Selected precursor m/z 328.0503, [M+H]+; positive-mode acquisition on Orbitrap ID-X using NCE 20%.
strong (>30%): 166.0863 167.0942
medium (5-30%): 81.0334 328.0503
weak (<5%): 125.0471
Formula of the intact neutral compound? C15H15Cl2NO3
Molecular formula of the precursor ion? C15H16Cl2NO3+
Product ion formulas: 167.0942 C9H13NO2+; 166.0863 C9H12NO2+; 81.0334 C5H5O+
Compound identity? 5-[(2,5-dichlorophenoxy)methyl]-N-isopropyl-2-furamide
Structure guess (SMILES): CC(C)NC(=O)c1ccc(COc2cc(Cl)ccc2Cl)o1
